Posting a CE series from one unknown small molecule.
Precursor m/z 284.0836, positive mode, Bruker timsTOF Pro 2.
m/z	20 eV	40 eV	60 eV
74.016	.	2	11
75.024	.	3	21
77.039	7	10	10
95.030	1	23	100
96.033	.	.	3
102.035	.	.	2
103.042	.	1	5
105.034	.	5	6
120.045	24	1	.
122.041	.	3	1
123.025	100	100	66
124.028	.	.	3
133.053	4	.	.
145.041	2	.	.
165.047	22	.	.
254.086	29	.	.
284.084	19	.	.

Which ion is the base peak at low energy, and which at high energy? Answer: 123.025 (C7H4FO+) and 95.030 (C6H4F+), respectively.
1. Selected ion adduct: [M+H]+
2. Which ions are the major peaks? 123.025 C7H4FO+, 95.030 C6H4F+
3. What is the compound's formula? C15H10FN3O2
4. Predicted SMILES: n1onc(-c2ccccc2)c1NC(=O)c1ccccc1F
